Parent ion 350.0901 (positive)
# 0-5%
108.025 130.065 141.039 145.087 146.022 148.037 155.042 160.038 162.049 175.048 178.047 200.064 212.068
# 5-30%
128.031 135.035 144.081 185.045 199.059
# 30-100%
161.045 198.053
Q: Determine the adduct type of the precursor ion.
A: [M+H]+
Q: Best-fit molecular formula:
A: C12H14F3N5O2S
Q: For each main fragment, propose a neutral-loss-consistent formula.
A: 160.038 C7H5F3N+, 146.022 C6H3F3N+, 128.031 C6H4F2N+
Q: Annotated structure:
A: C(c1ncccc1C(F)(F)F)n1nnc(C(C)(C)S(C)(=O)=O)n1
Q: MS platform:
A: Bruker timsTOF Pro 2
Q: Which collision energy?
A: 60 eV
Q: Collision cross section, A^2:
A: 168.0
